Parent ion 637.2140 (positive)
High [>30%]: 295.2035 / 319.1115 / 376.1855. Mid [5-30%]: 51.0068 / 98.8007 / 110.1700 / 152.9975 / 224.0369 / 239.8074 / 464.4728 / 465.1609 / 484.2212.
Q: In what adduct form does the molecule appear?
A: [2M+H]+
Q: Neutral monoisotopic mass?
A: 318.1038
Q: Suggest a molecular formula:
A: C16H18N2O3S
Q: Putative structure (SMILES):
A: C(C)(C(=O)OC)N(C)C(=O)c1cccc(-c2csc(C)n2)c1
Q: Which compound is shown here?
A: methyl 2-{N-methyl-1-[3-(2-methyl-1,3-thiazol-4-yl)phenyl]formamido}propanoate
Q: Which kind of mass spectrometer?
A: Bruker timsTOF Pro 2
Q: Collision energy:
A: 20 eV
Q: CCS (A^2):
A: 237.5
